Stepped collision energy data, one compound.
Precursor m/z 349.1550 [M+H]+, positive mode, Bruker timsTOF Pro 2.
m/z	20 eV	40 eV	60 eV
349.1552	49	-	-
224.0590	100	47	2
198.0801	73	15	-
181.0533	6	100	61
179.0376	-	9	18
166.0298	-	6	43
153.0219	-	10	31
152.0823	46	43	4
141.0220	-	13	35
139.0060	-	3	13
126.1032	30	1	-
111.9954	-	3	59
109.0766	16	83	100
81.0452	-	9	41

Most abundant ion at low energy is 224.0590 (C10H11ClN3O+); at high energy it is 109.0766 (C6H9N2+).
FORMULA: C16H21ClN6O
SMILES: O=C(NCCCn1cccn1)NC1CCN(c2ncccc2Cl)C1
